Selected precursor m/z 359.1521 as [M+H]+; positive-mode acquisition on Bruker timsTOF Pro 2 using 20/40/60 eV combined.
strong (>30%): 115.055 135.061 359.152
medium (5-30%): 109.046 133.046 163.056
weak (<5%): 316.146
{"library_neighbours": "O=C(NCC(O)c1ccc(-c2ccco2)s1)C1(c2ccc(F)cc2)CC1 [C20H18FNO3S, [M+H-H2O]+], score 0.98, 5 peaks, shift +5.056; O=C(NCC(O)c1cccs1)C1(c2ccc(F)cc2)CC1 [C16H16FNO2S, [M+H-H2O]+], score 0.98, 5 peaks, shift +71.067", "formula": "C18H19FN4O3", "fragments": "163.056 C10H8FO+, 135.061 C9H8F+, 133.046 C9H6F+", "diagnostic_ions": "109.046 = fluorobenzyl", "smiles": "c1ccc(F)c(C2(C(=O)N3CC4COCC4(c4nnc(N)o4)C3)CC2)c1"}
